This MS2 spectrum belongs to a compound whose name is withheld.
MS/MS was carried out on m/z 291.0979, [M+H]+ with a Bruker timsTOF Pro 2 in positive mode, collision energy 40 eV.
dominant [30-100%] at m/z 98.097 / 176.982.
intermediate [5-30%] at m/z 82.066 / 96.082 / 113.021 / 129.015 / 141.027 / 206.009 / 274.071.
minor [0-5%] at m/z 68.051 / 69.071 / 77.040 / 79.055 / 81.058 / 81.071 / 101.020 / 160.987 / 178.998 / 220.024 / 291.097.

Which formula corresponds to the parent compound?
C12H16F2N2O2S
What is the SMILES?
O=S(=O)(NCCC1CCNC1)c1c(F)cccc1F
Annotated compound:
2,6-difluoro-N-[2-(pyrrolidin-3-yl)ethyl]benzene-1-sulfonamide
